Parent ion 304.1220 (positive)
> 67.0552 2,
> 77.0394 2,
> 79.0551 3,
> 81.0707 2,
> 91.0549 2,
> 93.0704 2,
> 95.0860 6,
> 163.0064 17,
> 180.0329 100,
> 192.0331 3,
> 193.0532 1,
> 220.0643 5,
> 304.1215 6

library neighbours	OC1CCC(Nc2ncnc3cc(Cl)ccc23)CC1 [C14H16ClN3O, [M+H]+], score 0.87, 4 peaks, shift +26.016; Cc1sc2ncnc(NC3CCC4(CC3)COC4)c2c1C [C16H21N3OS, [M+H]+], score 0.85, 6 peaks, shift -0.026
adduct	[M+H]+
neutral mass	303.1138
candidate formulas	C16H18ClN3O (+2.9 ppm), C10H20ClF2N3O3 (-4.6 ppm), C9H15ClFN9 (+8.0 ppm); 35 CHNOPSFCl formulas within 10 ppm
formula	C16H18ClN3O
fragments	220.0643 C11H11ClN3+, 180.0329 C8H7ClN3+, 163.0064 C8H4ClN2+, 95.0860 C7H11+, 79.0551 C6H7+
smiles	Clc1ccc2c(NCC3CC4(CCOC4)C3)ncnc2c1
instrument	Bruker timsTOF Pro 2
collision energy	40 eV
ccs	177.4
